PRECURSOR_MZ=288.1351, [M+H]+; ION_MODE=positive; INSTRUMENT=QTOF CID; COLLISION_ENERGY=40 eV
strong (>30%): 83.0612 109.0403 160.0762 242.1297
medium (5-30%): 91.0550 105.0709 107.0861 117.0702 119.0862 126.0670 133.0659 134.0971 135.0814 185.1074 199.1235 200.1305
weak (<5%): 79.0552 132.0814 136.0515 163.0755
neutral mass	287.1270
candidate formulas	C15H17N3O3 (+2.9 ppm), C11H21F3NO2P (+5.7 ppm), C15H17F4N (-6.6 ppm); 28 CHNOPSFCl formulas within 10 ppm
formula	C15H17N3O3
precursor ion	C15H18N3O3+
neutral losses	CH2O2 (formic acid (or H2O + CO)) to 242.1297
smiles	c1(C(NC(=O)c2ccnn2C)C(=O)O)cc(C)cc(C)c1
name	2-(3,5-dimethylphenyl)-2-[(1-methyl-1H-pyrazol-5-yl)formamido]acetic acid
